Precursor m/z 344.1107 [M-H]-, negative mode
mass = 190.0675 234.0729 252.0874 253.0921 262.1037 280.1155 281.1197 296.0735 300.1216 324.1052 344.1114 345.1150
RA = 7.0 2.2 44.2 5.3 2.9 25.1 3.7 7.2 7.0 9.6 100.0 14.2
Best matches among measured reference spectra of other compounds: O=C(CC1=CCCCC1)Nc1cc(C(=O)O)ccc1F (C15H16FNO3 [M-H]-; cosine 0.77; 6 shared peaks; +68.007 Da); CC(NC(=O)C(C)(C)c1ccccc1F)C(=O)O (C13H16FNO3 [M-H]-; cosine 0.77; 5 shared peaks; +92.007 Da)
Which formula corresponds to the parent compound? C19H17F2NO3
Structure, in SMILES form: Cc1ccc(C(=O)O)cc1NC(=O)C1(c2ccc(F)cc2F)CCC1
Q: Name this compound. 3-[1-(2,4-difluorophenyl)cyclobutaneamido]-4-methylbenzoic acid
Instrument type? Bruker timsTOF Pro 2
Energy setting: 20 eV
Collision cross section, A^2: 175.2
